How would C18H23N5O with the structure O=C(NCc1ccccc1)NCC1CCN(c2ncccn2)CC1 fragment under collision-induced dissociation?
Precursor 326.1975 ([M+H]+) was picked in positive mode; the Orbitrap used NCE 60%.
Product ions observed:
large (over 30%): m/z 70.065, 91.054, 108.055, 122.071, 176.118, 179.129, 219.124
medium (5 to 30%): m/z 81.070, 93.045, 96.055, 134.071, 148.087, 150.102, 162.102, 174.103, 205.108
small (up to 5%): m/z 69.070, 79.054, 133.076, 217.108
